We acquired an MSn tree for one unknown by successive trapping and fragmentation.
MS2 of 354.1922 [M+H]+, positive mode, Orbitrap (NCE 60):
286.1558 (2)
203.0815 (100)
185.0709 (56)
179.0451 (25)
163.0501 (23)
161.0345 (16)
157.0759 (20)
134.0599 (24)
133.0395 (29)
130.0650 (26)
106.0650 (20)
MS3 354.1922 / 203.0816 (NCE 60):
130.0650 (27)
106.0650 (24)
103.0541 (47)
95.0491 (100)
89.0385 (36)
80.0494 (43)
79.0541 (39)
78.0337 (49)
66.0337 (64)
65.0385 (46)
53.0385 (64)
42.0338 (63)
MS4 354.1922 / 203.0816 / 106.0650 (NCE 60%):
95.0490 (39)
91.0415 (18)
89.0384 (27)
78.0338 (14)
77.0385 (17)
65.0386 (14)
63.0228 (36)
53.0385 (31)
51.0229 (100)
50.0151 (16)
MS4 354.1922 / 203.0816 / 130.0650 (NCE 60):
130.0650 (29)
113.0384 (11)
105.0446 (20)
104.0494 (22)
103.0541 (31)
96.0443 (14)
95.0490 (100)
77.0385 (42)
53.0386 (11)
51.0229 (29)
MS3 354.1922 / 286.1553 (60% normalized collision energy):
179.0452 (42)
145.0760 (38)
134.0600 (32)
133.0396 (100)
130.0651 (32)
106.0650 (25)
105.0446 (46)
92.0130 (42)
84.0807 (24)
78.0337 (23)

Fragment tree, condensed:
C19H24N5O2+, minus C8H13N3 gives C11H11N2O2+, minus C4H3NO2 gives C7H8N+
C19H24N5O2+, minus C3H4N2 gives C16H20N3O2+
FORMULA	C19H23N5O2
SMILES	Cc1cc(C(=O)N2CCCC(n3ccnc3)C2)c2c(C(C)C)noc2n1
